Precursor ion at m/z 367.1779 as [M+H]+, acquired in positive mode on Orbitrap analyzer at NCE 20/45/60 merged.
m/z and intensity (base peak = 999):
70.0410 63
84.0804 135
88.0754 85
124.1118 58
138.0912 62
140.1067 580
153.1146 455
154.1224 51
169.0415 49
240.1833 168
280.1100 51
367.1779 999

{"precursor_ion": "C19H28ClN2O3+", "formula": "C19H27ClN2O3", "rdbe": "7", "smiles": "c1cc(Cl)ccc1OC(C)(C)C(=O)NCC1(N2CCOCC2)CCC1"}
